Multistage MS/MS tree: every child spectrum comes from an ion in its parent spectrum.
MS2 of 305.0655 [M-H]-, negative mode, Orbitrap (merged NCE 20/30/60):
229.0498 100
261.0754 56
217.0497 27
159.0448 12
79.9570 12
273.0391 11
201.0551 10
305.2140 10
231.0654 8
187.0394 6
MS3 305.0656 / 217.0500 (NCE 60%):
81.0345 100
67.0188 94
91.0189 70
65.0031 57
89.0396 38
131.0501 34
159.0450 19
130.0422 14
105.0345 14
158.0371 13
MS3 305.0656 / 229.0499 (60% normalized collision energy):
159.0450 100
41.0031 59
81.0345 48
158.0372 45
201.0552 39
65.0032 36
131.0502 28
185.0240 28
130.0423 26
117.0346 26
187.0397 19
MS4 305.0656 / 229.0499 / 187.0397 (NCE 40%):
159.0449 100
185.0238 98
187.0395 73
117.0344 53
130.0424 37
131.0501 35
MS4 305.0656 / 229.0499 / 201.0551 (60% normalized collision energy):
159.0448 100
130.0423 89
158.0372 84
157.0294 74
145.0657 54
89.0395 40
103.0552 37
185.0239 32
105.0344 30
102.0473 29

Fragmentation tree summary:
C15H13O7-, minus C3H4O3 gives C12H9O4-
C15H13O7-, minus C2H4O3 gives C13H9O4-, minus C2H2O gives C11H7O3-
C15H13O7-, minus C2H4O3 gives C13H9O4-, minus CO gives C12H9O3-
Question: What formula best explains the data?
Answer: C15H14O7
Question: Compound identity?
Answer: 4-(6,8-Dihydroxy-3-methyl-1-oxo-1H-isochromen-7-yl)-2-methoxybut-3-enoic acid
Question: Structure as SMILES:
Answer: c1(=O)oc(C)cc2cc(O)c(C=CC(OC)C(=O)O)c(O)c12
